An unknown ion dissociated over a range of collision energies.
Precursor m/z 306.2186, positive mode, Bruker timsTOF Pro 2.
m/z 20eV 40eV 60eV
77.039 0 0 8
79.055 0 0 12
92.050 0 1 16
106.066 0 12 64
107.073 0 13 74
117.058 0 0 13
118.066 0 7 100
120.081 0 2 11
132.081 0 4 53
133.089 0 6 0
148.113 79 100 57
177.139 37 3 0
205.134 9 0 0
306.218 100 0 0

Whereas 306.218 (C17H28N3O2+) is the most intense fragment under gentle conditions, 118.066 (C8H8N+) prevails under harsh ones.
1. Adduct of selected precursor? [M+H]+
2. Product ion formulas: 177.139 C11H17N2+, 148.113 C10H14N+, 132.081 C9H10N+, 120.081 C8H10N+, 118.066 C8H8N+, 117.058 C8H7N+, 107.073 C7H9N+, 106.066 C7H8N+
3. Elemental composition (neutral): C17H27N3O2
4. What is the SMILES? Cc1cccnc1C(NCC(=O)NC1CCOCC1)C(C)C
